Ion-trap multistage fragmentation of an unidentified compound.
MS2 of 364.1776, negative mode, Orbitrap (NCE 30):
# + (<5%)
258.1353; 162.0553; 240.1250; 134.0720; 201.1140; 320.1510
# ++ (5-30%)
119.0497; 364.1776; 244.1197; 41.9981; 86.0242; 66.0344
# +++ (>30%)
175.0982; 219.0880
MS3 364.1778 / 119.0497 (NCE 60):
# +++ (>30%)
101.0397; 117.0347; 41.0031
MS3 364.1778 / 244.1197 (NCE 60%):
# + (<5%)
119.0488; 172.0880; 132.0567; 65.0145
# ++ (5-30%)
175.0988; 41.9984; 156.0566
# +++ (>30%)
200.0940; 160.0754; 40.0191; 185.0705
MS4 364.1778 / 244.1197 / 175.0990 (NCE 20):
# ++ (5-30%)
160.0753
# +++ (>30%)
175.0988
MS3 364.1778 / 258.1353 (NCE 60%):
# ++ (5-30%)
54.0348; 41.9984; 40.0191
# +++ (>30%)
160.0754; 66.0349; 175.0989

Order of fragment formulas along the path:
C20H22N5O2-, minus C12H15N5O gives C8H7O-
C20H22N5O2-, minus C8H8O gives C12H14N5O-, minus C3H3NO gives C9H11N4-
C20H22N5O2-, minus C7H6O gives C13H16N5O-
{"adduct": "[M-H]-", "formula": "C20H23N5O2", "smiles": "Cc1nn(C)c(C)c1-c1cc(C(=O)N2CCOC(c3ccccc3)C2)[nH]n1"}
